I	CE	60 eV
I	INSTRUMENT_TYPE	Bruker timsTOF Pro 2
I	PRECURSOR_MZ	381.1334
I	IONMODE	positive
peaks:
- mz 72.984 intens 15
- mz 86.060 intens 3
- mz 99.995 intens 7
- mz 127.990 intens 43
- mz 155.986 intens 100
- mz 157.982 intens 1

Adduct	[M+H]+
Neutral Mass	380.1251
Formula	C17H21ClN4O4
Smiles	Cc1nnc(C2CC(O)CN2C(=O)c2cnc(OCC(C)C)c(Cl)c2)o1
